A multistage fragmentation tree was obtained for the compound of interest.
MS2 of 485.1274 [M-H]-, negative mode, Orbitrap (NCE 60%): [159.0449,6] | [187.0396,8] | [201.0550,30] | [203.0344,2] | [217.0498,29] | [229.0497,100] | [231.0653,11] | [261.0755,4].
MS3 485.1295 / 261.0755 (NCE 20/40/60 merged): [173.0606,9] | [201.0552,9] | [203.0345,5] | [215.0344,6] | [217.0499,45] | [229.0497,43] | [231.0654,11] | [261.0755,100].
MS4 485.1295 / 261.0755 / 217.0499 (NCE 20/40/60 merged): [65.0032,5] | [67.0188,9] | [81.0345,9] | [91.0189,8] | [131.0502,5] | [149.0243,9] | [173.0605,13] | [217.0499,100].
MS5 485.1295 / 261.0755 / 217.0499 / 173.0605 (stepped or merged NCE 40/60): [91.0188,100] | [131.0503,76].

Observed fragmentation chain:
C21H25O13-, minus C7H12O8 gives C14H13O5-, minus C2H4O gives C12H9O4-, minus CO2 gives C11H9O2-
Assigned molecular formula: C21H26O13. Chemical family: Organoheterocyclic compounds / Benzoxepines. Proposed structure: COC1CC(OC(O)C(O)C(O)C(O)C(O)CO)c2c(cc3cc(C)oc(=O)c3c2O)OC1=O.
